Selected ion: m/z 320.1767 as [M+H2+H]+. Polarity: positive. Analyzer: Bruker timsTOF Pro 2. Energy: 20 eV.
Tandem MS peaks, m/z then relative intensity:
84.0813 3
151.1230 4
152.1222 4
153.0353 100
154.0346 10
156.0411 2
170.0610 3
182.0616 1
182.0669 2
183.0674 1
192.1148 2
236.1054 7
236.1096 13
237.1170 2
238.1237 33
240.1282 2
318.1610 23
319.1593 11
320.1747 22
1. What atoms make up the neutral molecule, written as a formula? C17H20FN3O2
2. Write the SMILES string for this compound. COc1ccc(C(=O)N2CCCC(n3cc(C)cn3)C2)c(F)c1
